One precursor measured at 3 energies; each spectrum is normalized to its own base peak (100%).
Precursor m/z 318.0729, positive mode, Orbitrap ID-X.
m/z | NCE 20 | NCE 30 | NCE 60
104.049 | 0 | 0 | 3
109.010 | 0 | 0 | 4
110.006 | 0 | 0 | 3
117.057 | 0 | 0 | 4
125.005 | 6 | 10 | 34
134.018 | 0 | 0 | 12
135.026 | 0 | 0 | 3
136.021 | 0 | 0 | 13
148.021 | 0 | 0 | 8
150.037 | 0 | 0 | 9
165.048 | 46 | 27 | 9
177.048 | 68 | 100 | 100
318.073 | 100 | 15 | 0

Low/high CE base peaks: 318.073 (C15H16N3OS2+) / 177.048 (C9H9N2S+).
{"adduct": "[M+H]+", "fragments": "177.048 C9H9N2S+, 165.048 C8H9N2S+, 136.021 C7H6NS+, 125.005 C6H5OS+", "formula": "C15H15N3OS2", "smiles": "c1ccc(-c2cc(CNC(=O)c3cc(C)cs3)n(C)n2)s1"}
